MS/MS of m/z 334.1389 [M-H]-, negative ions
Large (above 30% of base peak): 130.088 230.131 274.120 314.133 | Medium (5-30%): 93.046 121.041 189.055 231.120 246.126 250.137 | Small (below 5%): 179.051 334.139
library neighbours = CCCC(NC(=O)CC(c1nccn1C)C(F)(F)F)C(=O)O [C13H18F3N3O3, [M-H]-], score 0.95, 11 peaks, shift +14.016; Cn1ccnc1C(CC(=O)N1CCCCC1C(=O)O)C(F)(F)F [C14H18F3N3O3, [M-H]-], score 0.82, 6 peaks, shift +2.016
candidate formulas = C14H20F3N3O3 (+1.5 ppm), C9H24ClF2N7S (-2.6 ppm), C10H19F2N9S (+2.9 ppm), C16H21N3O5 (-5.8 ppm); 44 CHNOPSFCl formulas within 10 ppm
formula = C14H20F3N3O3
precursor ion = C14H19F3N3O3-
fragments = 314.133 C14H18F2N3O3-; 274.120 C14H16N3O3-; 130.088 C6H12NO2-; 93.046 C5H5N2-
smiles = CC(C)CC(NC(=O)CC(c1nccn1C)C(F)(F)F)C(=O)O
name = (2S)-4-methyl-2-[4,4,4-trifluoro-3-(1-methyl-1H-imidazol-2-yl)butanamido]pentanoic acid
instrument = Bruker timsTOF Pro 2
collision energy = stepped 20/40/60 eV
ccs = 172.7
